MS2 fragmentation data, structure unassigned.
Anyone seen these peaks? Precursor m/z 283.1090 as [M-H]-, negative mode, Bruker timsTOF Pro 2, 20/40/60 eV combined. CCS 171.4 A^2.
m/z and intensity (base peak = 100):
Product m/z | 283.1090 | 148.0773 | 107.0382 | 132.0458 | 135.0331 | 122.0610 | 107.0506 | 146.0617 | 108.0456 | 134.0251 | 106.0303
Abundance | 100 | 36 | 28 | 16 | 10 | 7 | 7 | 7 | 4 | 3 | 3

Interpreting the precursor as [M-H]- gives M = 283.1090 + 1.0073, i.e. 284.1163 Da.
Filtering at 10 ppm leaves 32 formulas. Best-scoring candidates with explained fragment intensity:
C16H16N2O3 +0.6 ppm, 100%
C13H17FN2O4 -3.4 ppm, 100%
C11H17ClN6O +3.7 ppm, 100%
Rather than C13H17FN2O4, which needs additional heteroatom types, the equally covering C16H16N2O3 is selected (+0.6 ppm, RDBE 10).
MS2 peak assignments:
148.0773 C9H10NO-, loss of C7H5NO2
146.0617 C9H8NO-, loss of C7H7NO2
135.0331 C7H5NO2-, loss of C9H10NO
132.0458 C8H6NO-, loss of C8H9NO2
122.0610 C7H8NO-, loss of C9H7NO2
107.0506 C7H7O-, loss of C9H8N2O2
107.0382 C6H5NO-, loss of C10H10NO2
Cleaved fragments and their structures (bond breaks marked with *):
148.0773 *N1CCOc2cc(C)ccc21
146.0617 *N1CCOc2cc(C)ccc21
135.0331 *C(=O)c1c[nH]c(=O)cc1C
132.0458 *c1ccc2c(c1)OCCN2*
Top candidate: 4-methyl-5-(7-methyl-3,4-dihydro-2H-1,4-benzoxazine-4-carbonyl)-1,2-dihydropyridin-2-one, C16H16N2O3, SMILES c1c(C)c(C(=O)N2CCOc3cc(C)ccc32)c[nH]c1=O
